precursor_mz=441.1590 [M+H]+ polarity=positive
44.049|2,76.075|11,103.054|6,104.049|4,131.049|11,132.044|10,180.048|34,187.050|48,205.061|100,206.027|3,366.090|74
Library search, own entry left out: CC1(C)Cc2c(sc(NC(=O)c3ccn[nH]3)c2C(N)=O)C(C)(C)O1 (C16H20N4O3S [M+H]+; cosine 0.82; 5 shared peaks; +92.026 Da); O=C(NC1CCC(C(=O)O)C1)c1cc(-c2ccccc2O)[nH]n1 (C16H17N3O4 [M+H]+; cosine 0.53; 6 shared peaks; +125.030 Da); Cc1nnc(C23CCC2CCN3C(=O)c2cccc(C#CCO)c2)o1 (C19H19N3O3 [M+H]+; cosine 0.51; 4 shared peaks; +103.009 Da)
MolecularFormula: C22H24N4O4S
Label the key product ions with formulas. 366.090 C19H16N3O3S+, 187.050 C10H7N2O2+, 180.048 C9H10NOS+
Can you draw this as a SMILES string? COCCNC(=O)c1c(NC(=O)c2cc(-c3ccccc3O)n[nH]2)sc2c1CCCC2
Which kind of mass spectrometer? Orbitrap ID-X, MSn scans merged into one pseudo-MS2
CE: NCE 15/20/40/60 merged
